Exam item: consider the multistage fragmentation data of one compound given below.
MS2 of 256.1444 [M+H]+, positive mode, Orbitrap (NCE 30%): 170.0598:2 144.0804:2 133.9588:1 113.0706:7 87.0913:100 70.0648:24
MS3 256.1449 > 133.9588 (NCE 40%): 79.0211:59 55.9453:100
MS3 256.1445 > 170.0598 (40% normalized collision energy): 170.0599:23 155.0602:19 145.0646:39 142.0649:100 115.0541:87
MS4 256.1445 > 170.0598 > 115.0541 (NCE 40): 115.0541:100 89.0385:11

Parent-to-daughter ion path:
C15H18N3O+ -(C4H10N2)-> C11H8NO+ -(C2HNO)-> C9H7+
What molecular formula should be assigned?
C15H17N3O
Proposed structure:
c1(NC(=O)NC2CCNC2)cccc2ccccc12
